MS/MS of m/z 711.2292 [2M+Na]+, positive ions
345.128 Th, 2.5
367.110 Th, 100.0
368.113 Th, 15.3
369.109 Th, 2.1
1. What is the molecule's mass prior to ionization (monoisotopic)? 344.1195
2. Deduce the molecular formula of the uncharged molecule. C18H20N2O3S
3. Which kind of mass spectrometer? Bruker timsTOF Pro 2
4. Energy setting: 40 eV
5. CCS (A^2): 261.1
